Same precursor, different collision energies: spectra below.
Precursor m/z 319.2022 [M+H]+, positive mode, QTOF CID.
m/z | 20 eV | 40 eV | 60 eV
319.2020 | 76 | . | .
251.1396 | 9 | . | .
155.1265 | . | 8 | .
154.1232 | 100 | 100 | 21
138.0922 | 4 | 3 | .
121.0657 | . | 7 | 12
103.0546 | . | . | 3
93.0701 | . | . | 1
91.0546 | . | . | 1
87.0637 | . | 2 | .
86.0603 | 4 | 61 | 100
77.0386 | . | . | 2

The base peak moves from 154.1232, C9H16NO+, at the lowest energy to 86.0603, C4H8NO+, at the highest.
- Interpreted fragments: 154.1232 C9H16NO+; 121.0657 C8H9O+; 86.0603 C4H8NO+
- MolecularFormula: C18H26N2O3
- What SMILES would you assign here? c1(O)cccc(CCNC(=O)C2COCCN2C2CCCC2)c1
- Record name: 4-cyclopentyl-N-[2-(3-hydroxyphenyl)ethyl]morpholine-3-carboxamide
